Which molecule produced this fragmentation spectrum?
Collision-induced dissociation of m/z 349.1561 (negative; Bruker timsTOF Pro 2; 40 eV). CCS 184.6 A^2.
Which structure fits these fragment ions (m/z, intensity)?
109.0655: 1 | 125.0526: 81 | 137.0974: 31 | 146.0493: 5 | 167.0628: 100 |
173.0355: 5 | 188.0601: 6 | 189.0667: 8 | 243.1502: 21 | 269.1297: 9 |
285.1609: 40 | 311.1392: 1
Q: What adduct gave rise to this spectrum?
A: [M-H]-
Q: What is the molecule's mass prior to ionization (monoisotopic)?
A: 350.1642
Q: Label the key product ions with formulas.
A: 285.1609 C17H21N2O2-; 243.1502 C15H19N2O-; 167.0628 C8H8FN2O-; 137.0974 C9H13O-; 125.0526 C6H6FN2-
Q: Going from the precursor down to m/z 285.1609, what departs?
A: CHFO2
Q: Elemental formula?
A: C18H23FN2O4
Q: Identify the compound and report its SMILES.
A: CC(=O)Nc1ccc(F)c(NC(=O)CC2(CC(=O)O)CCCCC2)c1
